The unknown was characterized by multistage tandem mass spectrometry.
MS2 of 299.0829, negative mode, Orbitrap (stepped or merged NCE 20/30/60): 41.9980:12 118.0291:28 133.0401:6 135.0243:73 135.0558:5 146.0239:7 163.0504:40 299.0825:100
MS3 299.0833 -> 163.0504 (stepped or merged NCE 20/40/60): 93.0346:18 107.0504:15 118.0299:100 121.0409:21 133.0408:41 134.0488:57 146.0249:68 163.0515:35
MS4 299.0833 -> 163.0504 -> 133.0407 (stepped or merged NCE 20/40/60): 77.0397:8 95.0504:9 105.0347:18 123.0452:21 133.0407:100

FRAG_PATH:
C16H12FN2O3- -(C8H5FO)-> C8H7N2O2- -(CH2O)-> C7H5N2O-
1. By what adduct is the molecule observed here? [M-H]-
2. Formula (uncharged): C16H13FN2O3
3. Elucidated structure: O=C(Cc1ccc(F)cc1)NN=Cc1ccc2c(c1)OCO2
